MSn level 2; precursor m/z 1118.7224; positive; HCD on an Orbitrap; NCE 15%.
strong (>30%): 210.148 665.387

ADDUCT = [M+NH4]+
NEUTRAL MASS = 1100.6886
FORMULA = C60H92N8O11
PRECURSOR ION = C60H96N9O11+
CLASS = Peptidomimetics
NAME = Aureobasidin A
SMILES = C(C)C(C)C1NC(=O)C2CCCN2C(=O)C(Cc2ccccc2)N(C)C(=O)C(Cc2ccccc2)NC(=O)C(C(C)C)N(C)C(=O)C(C(C)CC)OC(=O)C(C(C)(C)O)N(C)C(=O)C(CC(C)C)NC(=O)C(C(C)C)N(C)C1=O
REPORTED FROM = Aureobasidium pullulans
